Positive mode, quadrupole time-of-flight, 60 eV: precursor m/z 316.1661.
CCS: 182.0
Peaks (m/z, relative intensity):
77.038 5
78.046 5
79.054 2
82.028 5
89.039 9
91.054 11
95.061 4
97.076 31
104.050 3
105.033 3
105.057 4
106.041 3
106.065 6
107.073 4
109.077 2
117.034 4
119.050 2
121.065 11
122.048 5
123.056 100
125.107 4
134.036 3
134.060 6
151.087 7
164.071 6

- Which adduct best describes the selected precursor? [M+H]+
- Annotated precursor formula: C17H22N3O3+
- For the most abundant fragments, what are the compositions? 123.056 C6H7N2O+; 121.065 C8H9O+; 97.076 C5H9N2+; 91.054 C7H7+; 89.039 C7H5+
- Precursor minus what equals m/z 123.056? C11H15NO2
- Molecular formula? C17H21N3O3
- What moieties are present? ester, amide, methoxy, benzene ring, pyrazole
- Write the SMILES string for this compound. c1(C(=O)Nc2ccc(C(=O)OC)cc2C)c(C)nn(CC)c1C
